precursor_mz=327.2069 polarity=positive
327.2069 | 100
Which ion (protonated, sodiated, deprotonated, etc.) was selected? [M+H]+. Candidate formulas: C20H26N2O2 (+0.6 ppm), C13H26N8S (-1.5 ppm), C14H32Cl2N4 (-2.4 ppm), C15H27ClN6 (+3.2 ppm); 13 CHNOPSFCl formulas within 5 ppm. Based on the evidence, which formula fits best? C20H26N2O2. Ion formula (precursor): C20H27N2O2+. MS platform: Orbitrap ID-X. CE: NCE 20%.
